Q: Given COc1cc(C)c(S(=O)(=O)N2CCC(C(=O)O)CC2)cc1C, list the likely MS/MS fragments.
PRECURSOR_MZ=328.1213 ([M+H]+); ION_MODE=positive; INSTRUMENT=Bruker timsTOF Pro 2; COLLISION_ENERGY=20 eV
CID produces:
high:
135.0812 [C9H11O+],199.0430 [C9H11O3S+]
mid:
112.0764 [C6H10NO+],151.0764,282.1166 [C14H20NO3S+],310.1112 [C15H20NO4S+],328.1219 [C15H22NO5S+]
low:
128.0717 [C6H10NO2+]
CCS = 173.0
